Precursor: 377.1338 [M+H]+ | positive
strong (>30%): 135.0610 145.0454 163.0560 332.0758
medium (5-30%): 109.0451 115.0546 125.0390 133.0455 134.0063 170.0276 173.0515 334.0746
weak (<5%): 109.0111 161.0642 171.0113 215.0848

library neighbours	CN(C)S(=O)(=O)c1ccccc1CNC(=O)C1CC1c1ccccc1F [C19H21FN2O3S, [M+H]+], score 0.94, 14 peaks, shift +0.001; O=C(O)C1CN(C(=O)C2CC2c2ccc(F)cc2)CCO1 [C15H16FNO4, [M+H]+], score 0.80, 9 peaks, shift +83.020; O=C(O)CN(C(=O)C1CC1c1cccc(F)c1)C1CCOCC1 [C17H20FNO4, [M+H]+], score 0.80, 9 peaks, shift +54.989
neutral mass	376.1257
candidate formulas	C21H25ClO2S (+0.4 ppm), C19H21FN2O3S (+2.2 ppm), C27H20S (-5.4 ppm), C15H25Cl2F3N2O (-8.2 ppm); 130 CHNOPSFCl formulas within 10 ppm
formula	C19H21FN2O3S
fragments	332.0758 C17H15FNO3S+, 163.0560 C10H8FO+, 145.0454 C10H6F+, 135.0610 C9H8F+, 133.0455 C9H6F+, 125.0390 C10H5+, 115.0546 C9H7+, 109.0451 C7H6F+
neutral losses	C2H7N (dimethylamine or ethylamine) to 332.0758
smiles	CN(C)S(=O)(=O)c1ccccc1CNC(=O)C1CC1c1ccc(F)cc1
instrument	Bruker timsTOF Pro 2
collision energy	20/40/60 eV combined
ccs	188.6
